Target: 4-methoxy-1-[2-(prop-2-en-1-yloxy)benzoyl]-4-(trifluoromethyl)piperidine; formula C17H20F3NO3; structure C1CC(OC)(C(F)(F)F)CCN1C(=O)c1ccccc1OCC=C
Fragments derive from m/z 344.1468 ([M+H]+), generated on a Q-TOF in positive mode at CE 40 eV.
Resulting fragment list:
| m/z | rel. int. |
|---|---|
| 161.060 | 100 |
| 133.030 | 44 |
| 105.071 | 34 |
| 133.066 | 19 |
| 121.029 | 18 |
| 115.055 | 15 |
| 152.069 | 13 |
| 302.101 | 12 |
| 166.085 | 12 |
| 132.063 | 9 |
| 91.055 | 8 |
| 103.036 | 8 |
Ion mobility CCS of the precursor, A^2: 172.7
